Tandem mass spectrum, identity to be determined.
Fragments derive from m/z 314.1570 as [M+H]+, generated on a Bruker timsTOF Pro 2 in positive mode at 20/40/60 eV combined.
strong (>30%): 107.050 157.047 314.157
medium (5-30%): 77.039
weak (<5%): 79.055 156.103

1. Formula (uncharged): C16H21F2NO3
2. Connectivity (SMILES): FC(F)Oc1ccc(CN2CCOC3(CCOCC3)C2)cc1
